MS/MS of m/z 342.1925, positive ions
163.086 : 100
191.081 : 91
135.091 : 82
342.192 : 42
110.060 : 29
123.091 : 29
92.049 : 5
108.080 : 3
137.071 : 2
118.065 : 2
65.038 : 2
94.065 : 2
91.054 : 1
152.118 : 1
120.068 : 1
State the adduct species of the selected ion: [M+H]+. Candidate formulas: C18H23N5O2 (+0.1 ppm), C9H25FN9O2P (-0.2 ppm), C10H25ClFN9O (-0.7 ppm), C18H31NOS2 (+1.5 ppm), C13H23F4N5O (+4.0 ppm); 16 CHNOPSFCl formulas within 5 ppm. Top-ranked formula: C18H23N5O2. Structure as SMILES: CC(C(=O)NCc1cccnc1N(C)C)n1nc2c(cc1=O)CCC2. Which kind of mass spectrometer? Orbitrap ID-X. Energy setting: merged NCE 20/30/60.
